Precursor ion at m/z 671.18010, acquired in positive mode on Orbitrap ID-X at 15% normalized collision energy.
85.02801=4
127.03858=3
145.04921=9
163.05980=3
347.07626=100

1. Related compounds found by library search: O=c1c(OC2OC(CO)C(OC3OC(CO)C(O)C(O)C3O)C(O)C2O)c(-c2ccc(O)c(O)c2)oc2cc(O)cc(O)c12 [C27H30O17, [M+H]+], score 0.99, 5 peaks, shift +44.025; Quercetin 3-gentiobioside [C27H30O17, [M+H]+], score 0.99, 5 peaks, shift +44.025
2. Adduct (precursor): [M+H]+
3. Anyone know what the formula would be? C29H34O18
4. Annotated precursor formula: C29H35O18+
5. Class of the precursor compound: Phenylpropanoids and polyketides > Flavonoids > Flavonoid glycosides
6. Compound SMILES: c1(O)c(OC)c(O)cc2oc(-c3ccc(O)c(OC)c3)c(OC3OC(COC4OC(CO)C(O)C(O)C4O)C(O)C(O)C3O)c(=O)c12
7. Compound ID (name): Spinacetin 3-gentiobioside
8. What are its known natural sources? Spinacia oleracea
